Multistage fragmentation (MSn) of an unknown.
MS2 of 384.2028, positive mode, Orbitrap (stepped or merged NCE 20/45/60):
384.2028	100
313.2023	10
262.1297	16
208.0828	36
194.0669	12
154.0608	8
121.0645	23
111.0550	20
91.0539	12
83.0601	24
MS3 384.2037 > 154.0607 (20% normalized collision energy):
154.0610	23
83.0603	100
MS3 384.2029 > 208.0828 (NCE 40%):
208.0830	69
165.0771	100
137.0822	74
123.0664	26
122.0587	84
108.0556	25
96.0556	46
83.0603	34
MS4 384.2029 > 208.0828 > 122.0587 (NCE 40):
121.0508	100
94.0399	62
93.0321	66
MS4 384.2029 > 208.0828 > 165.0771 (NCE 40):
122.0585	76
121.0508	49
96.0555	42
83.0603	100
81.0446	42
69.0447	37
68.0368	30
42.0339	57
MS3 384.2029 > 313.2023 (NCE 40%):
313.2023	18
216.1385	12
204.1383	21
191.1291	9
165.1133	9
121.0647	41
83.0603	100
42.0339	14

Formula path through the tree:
C20H26N5O3+ -(C12H16O)-> C8H10N5O2+ -(C3H4NO2)-> C5H6N4+
C20H26N5O3+ -(C12H16O)-> C8H10N5O2+ -(CHNO)-> C7H9N4O+
Question: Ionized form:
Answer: [M+H]+
Question: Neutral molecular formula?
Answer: C20H25N5O3
Question: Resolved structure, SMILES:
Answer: COc1ccccc1CC1CCN(c2nc3c(c(=O)[nH]c(=O)n3C)n2C)CC1
Question: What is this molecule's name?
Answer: 8-{4-[(2-methoxyphenyl)methyl]piperidin-1-yl}-3,7-dimethyl-2,3,6,7-tetrahydro-1H-purine-2,6-dione
